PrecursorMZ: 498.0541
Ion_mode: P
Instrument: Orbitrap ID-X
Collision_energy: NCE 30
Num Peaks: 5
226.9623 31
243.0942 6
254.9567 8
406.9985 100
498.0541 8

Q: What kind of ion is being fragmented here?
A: [M]+
Q: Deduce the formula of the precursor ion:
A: C24H21ClN3OS3+
Q: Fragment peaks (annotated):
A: 406.9985 C17H14ClN3OS3+
Q: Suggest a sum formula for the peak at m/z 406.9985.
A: C17H14ClN3OS3+
Q: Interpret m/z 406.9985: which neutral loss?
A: C7H7
Q: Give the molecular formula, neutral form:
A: C24H21ClN3OS3+
Q: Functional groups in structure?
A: aniline nitrogen; thioether; benzene ring; thiazole; aryl chloride
Q: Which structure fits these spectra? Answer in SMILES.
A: CCn1c(=Cc2scc[n+]2Cc2ccccc2)sc(=C2Sc3cc(Cl)ccc3N2C)c1=O
